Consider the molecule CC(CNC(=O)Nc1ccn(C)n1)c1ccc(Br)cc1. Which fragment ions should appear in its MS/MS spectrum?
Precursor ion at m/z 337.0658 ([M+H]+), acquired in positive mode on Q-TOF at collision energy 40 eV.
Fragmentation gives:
strong (>30%): 168.965 [C7H6Br+]
medium (5-30%): 196.997 [C9H10Br+] 124.051 [C5H6N3O+] 118.078 [C9H10+] 117.071 [C9H9+] 98.072 [C4H8N3+]
weak (<5%): 96.056 [C4H6N3+]
